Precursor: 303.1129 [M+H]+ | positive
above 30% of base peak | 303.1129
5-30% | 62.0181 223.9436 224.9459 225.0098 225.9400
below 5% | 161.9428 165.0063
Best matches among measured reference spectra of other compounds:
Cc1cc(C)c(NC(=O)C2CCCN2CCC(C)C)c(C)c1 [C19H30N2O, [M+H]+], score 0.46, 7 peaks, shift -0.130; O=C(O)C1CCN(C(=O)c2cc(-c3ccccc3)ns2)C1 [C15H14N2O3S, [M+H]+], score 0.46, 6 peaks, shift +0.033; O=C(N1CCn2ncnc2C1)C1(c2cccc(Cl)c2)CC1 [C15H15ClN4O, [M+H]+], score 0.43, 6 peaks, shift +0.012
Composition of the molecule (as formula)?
C19H14N2O2
Hydrogen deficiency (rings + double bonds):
14
MS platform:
Orbitrap ID-X
Collision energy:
NCE 20
